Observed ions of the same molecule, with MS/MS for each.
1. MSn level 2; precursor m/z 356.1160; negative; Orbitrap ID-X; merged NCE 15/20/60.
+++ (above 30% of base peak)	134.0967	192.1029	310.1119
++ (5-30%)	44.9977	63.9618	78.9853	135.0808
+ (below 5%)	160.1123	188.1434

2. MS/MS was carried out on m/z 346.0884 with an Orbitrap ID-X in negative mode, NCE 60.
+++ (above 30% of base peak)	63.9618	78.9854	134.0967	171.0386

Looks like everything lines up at 311.1178 from 356.1160 as [M+HCOO]-, 311.1190 from 346.0884 as [M+Cl]- neutral.
What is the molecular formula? C15H21NO4S. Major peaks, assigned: from the [M+Cl]- precursor, 78.9854 CH3O2S-, 63.9618 O2S-. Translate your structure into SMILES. CC(C)c1ccc(OCC(=O)NC2CCS(=O)(=O)C2)cc1.
